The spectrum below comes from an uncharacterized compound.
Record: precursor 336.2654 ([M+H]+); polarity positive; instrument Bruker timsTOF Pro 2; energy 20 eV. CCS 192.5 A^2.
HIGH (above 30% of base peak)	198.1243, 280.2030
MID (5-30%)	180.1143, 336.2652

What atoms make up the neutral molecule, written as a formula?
C19H33N3O2
Elucidated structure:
c1(C(C)(C)C)cc(NC(=O)COC2CCCCC2)n(C(C)(C)C)n1
